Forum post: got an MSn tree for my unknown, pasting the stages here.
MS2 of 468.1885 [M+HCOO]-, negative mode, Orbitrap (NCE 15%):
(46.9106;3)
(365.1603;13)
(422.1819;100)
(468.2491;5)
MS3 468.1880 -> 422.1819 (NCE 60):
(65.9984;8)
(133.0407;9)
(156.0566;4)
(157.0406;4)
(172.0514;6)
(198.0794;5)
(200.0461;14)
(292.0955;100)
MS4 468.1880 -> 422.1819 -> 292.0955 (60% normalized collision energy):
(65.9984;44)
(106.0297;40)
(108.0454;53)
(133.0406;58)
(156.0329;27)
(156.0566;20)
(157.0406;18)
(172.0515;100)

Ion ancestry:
C23H26N5O6- -(CH2O2)-> C22H24N5O4- -(C6H12NO2)-> C16H12N4O2-
Question: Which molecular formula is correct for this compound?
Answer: C22H25N5O4
Question: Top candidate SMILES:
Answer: CNC(=O)Nc1cc(Oc2cncc(C)c2)c(-c2ccc(OCC(C)(C)O)nc2)cn1
